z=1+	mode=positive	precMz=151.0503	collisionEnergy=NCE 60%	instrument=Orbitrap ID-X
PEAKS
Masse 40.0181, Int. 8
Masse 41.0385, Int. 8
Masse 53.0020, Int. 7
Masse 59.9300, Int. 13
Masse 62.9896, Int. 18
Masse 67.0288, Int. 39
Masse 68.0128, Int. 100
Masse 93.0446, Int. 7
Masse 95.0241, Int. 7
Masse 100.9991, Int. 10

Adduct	[M+H-H2O]+
Formula	C7H8N2O3
Smiles	O=C(O)c1cc2n(n1)CCCO2
